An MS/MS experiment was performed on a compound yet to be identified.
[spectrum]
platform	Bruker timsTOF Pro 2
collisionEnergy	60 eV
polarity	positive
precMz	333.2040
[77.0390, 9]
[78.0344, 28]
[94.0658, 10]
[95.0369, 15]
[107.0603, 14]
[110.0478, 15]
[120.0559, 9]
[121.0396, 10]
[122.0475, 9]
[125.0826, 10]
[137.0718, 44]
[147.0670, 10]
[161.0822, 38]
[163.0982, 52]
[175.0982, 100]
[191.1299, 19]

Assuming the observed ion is [M+H]+, M is 333.2040 - 1.0073 = 332.1967 Da.
10 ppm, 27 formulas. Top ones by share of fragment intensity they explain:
C16H24N6O2 +2.0 ppm, 100%
C15H28N2O6 +6.0 ppm, 68%
C20H28O4 -6.1 ppm, 60%
In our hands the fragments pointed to C16H24N6O2: +2.0 ppm, RDBE 8.
Annotated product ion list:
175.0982 C9H11N4+, loss of C7H14N2O2
163.0982 C8H11N4+, loss of C8H14N2O2
161.0822 C8H9N4+, loss of C8H16N2O2
137.0718 C7H9N2O+, loss of C9H16N4O
78.0344 C5H4N+, loss of C11H21N5O2
Substructure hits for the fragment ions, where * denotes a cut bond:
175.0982 *C1CC(c2nnc(N(C)C)[nH]2)CC1*
137.0718 *CNc1ncccc1OC
78.0344 *c1cccnc1*
In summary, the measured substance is COc1cccnc1NCC1CC(c2nnc(N(C)C)[nH]2)CC1O, of composition C16H24N6O2.
